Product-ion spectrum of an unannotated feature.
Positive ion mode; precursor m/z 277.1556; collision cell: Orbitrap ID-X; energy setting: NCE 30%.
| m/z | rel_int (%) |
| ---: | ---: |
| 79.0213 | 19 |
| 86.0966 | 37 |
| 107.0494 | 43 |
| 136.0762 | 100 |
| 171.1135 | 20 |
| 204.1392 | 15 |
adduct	[M+H]+
formula	C15H20N2O3
class	Organic acids and derivatives / Carboxylic acids and derivatives
smiles	CC(C)CC1NC(=O)C(Cc2ccc(O)cc2)NC1=O
name	cyclo(L-Tyr-L-Leu)
